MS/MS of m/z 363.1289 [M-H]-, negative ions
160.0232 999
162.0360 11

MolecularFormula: C20H20N4OS
Peak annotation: 160.0232 C9H6NS-
Give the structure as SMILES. O=C(NC1CCN(c2ccccn2)CC1)c1cnc(-c2ccccc2)s1
Instrument: Bruker timsTOF Pro 2
Which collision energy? 20 eV
Collision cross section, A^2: 197.6
